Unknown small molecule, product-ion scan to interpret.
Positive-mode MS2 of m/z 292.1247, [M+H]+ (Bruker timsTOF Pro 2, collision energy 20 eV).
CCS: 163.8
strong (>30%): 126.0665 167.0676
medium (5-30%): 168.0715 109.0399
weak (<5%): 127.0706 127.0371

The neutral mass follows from [M+H]+ as 292.1247 - 1.0073 = 291.1174 Da.
Accurate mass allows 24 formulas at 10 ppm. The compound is C15H15F2N3O (-3.1 ppm, 9 rings plus double bonds).
Peak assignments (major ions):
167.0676 C10H9F2+, loss of C5H7N3O
126.0665 C5H8N3O+, loss of C10H8F2
109.0399 C5H5N2O+, loss of C10H11F2N
Correct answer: Cn1cc(C(=O)NC2(c3ccc(F)cc3F)CCC2)cn1 with formula C15H15F2N3O
